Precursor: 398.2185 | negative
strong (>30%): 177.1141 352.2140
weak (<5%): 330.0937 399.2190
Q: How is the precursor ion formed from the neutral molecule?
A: [M+HCOO]-
Q: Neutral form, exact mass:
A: 353.2216
Q: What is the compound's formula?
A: C20H27N5O
Q: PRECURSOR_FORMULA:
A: C21H28N5O3-
Q: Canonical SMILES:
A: CC(CCc1ccccc1)NC(=O)N1CCC(Nc2cccnn2)CC1
Q: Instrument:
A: Bruker timsTOF Pro 2
Q: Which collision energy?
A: 20 eV
Q: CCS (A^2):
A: 201.5
